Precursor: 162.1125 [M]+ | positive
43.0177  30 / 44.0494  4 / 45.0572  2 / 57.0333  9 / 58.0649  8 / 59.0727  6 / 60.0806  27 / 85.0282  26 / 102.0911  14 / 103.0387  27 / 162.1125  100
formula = C7H16NO3+
fragments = 103.0387 C4H7O3+; 60.0806 C3H10N+; 43.0177 C2H3O+
np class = Fatty acids; Fatty esters
smiles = C[N+](C)(C)CC(O)CC(=O)O
name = L-carnitine
instrument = Orbitrap ID-X
collision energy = merged NCE 20/45/60
